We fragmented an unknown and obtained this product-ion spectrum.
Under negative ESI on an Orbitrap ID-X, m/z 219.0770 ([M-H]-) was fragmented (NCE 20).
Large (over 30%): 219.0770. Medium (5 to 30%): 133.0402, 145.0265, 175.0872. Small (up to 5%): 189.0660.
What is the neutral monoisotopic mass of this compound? 220.0848
What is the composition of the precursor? C11H11N2O3-
Peak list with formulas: 189.0660 C10H9N2O2-; 175.0872 C10H11N2O-; 133.0402 C7H5N2O-
Peak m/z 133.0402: C7H5N2O-
Which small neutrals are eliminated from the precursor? CH2O (formaldehyde) to 189.0660, CO2 (carbon dioxide) to 175.0872
Which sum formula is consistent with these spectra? C11H12N2O3
Number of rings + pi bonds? 7
Functional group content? carboxylic acid, lactam, pyridine
Give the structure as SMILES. O=C(O)C1CC(=O)N(Cc2ccccn2)C1
